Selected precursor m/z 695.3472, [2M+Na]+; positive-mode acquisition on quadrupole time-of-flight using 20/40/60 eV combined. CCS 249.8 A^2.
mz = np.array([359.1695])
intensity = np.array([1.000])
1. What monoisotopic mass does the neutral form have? 336.1798
2. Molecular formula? C16H24N4O4
